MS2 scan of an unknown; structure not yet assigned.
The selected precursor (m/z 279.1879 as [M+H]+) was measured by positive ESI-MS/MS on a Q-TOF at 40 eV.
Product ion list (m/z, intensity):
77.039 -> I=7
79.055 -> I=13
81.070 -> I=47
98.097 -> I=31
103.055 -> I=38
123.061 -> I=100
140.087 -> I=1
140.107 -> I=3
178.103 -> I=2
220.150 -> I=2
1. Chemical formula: C16H23FN2O
2. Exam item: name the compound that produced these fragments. N-(4-{[2-(4-fluorophenyl)ethyl]amino}cyclohexyl)acetamide
3. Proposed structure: CC(=O)NC1CCC(NCCc2ccc(F)cc2)CC1
